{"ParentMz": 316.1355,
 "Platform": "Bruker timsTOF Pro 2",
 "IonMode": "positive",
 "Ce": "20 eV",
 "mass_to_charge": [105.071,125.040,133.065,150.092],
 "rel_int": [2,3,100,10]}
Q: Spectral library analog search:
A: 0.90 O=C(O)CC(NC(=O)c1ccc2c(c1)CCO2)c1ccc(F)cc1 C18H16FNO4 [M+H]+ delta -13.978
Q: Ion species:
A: [M+H]+
Q: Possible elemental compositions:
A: C11H24ClFN3O2P (+1.1 ppm), C8H19F2N7O2S (-2.1 ppm), C18H18FNO3 (+3.7 ppm), C9H23FN5O2PS (-3.8 ppm); 40 CHNOPSFCl formulas within 10 ppm
Q: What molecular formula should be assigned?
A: C18H18FNO3
Q: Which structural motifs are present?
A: carboxylic acid; amide; benzene ring; aryl fluoride
Q: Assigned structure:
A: c1cc(C(CC(=O)O)NC(=O)c2ccccc2CC)ccc1F
